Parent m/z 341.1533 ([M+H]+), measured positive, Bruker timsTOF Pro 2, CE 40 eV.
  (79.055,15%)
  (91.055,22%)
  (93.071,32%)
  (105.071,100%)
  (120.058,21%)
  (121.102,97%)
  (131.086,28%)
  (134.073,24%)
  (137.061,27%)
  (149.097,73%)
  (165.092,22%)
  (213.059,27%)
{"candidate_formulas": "C16H24N2O4S (+1.0 ppm), C16H24F4OS (-7.0 ppm), C13H28N2O4S2 (-8.9 ppm); 57 CHNOPSFCl formulas within 10 ppm", "formula": "C16H24N2O4S", "precursor_ion": "C16H25N2O4S+", "groups": "amide, sulfonamide, benzene ring, piperidine", "smiles": "CCOc1ccc(S(=O)(=O)N2CCC(C(N)=O)CC2)c(C)c1C"}
